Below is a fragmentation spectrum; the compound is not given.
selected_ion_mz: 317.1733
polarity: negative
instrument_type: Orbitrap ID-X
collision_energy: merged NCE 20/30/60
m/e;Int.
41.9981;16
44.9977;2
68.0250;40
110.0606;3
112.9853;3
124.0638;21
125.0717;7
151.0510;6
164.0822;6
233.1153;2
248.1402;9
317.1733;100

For [M-H]- the neutral molecule weighs 317.1733 + 1.0073 = 318.1806.
The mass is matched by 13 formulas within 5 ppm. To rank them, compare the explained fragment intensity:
C15H22N6O2 +0.5 ppm, 97%
C12H23FN6O3 -3.1 ppm, 96%
C13H27N4O3P -4.7 ppm, 88%
C10H23ClN10 +3.2 ppm, 54%
Best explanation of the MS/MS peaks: C15H22N6O2 (+0.5 ppm, RDBE 8).
What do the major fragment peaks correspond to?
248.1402 C13H18N3O2-, loss of C2H3N3
164.0822 C8H10N3O-, loss of C7H11N3O
125.0717 C6H9N2O-, loss of C9H12N4O
68.0250 C2H2N3-, loss of C13H19N3O2
41.9981 CNO-, loss of C14H21N5O; cyanate
So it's CC(C)c1cc(NC(=O)N2CCC(Cn3ccnn3)CC2)no1, which fits C15H22N6O2.
